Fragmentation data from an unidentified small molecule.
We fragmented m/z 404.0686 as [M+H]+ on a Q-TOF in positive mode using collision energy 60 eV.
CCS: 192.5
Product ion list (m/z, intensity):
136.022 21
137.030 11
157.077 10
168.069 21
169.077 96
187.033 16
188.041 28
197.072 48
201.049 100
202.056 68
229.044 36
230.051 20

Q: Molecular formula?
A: C19H12F3N3O2S
Q: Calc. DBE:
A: 14
Q: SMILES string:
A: c1(C)c(C(=O)Nc2ccc(F)c(F)c2F)sc2nc(-c3ccco3)nc(C)c12
Q: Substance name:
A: 2-(furan-2-yl)-4,5-dimethyl-N-(2,3,4-trifluorophenyl)thieno[2,3-d]pyrimidine-6-carboxamide
